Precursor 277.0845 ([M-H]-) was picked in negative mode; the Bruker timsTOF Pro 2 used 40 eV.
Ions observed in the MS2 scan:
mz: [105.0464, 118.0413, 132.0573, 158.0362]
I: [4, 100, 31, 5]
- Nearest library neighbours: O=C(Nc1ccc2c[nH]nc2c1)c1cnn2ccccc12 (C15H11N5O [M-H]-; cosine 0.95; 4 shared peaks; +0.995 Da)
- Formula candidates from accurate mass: C14H10N6O (+0.6 ppm), C8H12F2N6O3 (-7.6 ppm), C10H15F5O3 (-8.5 ppm); 34 CHNOPSFCl formulas within 10 ppm
- What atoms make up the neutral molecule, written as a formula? C14H10N6O
- Annotate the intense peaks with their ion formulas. 158.0362 C8H4N3O-, 132.0573 C7H6N3-, 118.0413 C6H4N3-
- Groups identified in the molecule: amide; benzene ring; pyrazole; pyrimidine
- Proposed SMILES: O=C(Nc1cccc2cn[nH]c12)c1cnn2cccnc12
- What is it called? N-(1H-indazol-7-yl)pyrazolo[1,5-a]pyrimidine-3-carboxamide
